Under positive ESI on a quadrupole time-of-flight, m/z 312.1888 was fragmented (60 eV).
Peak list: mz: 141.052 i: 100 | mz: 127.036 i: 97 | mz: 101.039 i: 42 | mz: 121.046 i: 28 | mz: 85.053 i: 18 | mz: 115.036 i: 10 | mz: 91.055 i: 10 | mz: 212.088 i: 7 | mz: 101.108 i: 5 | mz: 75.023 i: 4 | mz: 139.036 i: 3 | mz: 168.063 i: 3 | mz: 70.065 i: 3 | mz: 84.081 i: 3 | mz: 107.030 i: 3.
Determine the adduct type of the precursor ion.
[M+H]+
So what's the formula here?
C16H23F2N3O
Enter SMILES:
CN1CCN(CCNC(=O)CCc2cccc(F)c2F)CC1
